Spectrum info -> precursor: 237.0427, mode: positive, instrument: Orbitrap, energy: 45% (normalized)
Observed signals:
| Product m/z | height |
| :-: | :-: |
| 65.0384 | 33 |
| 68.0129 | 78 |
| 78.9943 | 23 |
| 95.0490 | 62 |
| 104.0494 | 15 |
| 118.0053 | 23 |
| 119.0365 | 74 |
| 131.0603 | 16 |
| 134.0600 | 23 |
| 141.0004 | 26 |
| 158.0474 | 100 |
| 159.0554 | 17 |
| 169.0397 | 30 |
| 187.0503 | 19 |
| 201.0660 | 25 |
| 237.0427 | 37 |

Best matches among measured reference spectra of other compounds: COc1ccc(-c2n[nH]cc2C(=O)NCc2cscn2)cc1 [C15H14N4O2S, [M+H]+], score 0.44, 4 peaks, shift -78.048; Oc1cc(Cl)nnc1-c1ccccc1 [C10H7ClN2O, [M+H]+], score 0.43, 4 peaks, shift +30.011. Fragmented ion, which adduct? [M+H]+. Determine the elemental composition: C11H9ClN2O2. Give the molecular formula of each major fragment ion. 201.0660 C11H9N2O2+; 187.0503 C10H7N2O2+; 169.0397 C10H5N2O+; 159.0554 C9H7N2O+; 158.0474 C9H6N2O+. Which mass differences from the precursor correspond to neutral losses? ClH (hydrogen chloride) to 201.0660. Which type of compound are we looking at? Organoheterocyclic compounds > Diazines > Pyridazines and derivatives. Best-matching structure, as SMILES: COc1cc(Cl)nn(-c2ccccc2)c1=O.
